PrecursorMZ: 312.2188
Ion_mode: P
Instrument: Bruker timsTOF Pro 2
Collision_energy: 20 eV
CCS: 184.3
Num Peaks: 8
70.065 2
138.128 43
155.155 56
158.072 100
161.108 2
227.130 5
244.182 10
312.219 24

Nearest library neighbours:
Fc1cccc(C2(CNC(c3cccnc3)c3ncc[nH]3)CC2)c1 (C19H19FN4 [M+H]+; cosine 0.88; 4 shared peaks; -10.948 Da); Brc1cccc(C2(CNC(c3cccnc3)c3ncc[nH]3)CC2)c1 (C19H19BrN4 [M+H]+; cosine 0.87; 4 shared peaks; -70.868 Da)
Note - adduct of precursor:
[M+H]+
What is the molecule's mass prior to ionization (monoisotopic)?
311.2110
Which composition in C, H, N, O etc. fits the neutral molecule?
C18H25N5
Which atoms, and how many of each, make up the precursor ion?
C18H26N5+
Structure, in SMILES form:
c1cncc(C(NC2CC(N3CCCCC3)C2)c2ncc[nH]2)c1
